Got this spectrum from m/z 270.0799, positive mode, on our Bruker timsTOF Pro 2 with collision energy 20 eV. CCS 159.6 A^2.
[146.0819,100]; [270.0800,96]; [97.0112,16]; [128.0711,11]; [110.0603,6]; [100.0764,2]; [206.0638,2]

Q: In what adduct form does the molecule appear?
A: [M+H]+
Q: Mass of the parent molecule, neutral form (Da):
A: 269.0722
Q: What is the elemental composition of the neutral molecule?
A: C12H15NO4S
Q: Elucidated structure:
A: O=C(Cc1ccsc1)N1CCC(O)(C(=O)O)CC1
Q: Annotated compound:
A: 4-hydroxy-1-[2-(thiophen-3-yl)acetyl]piperidine-4-carboxylic acid
